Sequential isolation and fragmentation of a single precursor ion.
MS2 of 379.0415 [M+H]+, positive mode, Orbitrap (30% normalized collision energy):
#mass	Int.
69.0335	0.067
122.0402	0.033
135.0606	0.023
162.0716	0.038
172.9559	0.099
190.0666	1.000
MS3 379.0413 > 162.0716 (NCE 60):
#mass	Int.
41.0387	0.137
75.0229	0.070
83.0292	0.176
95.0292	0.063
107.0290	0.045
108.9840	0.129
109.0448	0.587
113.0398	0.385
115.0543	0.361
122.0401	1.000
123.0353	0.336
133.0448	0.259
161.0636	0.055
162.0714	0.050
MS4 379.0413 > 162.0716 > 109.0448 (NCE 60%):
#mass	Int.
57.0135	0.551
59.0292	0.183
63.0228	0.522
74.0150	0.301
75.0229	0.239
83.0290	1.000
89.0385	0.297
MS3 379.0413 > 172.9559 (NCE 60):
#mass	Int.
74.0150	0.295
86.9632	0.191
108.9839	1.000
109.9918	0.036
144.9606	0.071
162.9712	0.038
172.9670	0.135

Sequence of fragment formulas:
C18H14Cl2FN2O2+ -(C8H5Cl2NO2)-> C10H9FN+ -(C3H3N)-> C7H6F+
C18H14Cl2FN2O2+ -(C11H11FN2O)-> C7H3Cl2O+
Question: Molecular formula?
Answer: C18H13Cl2FN2O2
Question: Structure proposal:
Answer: O=C(NCCc1coc(-c2ccc(F)cc2)n1)c1cccc(Cl)c1Cl
